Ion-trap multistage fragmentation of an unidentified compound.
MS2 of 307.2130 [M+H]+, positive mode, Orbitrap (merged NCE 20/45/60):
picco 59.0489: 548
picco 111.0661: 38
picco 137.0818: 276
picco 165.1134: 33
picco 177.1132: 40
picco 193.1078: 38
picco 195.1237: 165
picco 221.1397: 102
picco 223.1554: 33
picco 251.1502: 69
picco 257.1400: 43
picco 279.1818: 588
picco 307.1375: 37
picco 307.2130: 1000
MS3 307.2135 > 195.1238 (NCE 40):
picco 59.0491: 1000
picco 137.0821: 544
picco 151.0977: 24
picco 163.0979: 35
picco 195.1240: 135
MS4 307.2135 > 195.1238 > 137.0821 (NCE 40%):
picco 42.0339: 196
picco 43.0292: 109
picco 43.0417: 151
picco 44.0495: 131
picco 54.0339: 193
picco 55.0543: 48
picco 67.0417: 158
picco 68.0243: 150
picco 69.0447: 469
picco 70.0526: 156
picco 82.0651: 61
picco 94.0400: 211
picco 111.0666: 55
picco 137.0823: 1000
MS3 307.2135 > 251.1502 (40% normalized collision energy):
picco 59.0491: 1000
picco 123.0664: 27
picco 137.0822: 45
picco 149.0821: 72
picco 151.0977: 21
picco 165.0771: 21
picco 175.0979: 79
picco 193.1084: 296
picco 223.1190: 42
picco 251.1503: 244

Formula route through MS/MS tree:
C16H27N4O2+ -(C7H12O)-> C9H15N4O+ -(C3H6O)-> C6H9N4+
C16H27N4O2+ -(C4H8)-> C12H19N4O2+
Give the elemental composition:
C16H26N4O2
SMILES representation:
COCCn1c(C2CCC2)nnc1N1CCOC2(CCC2)C1
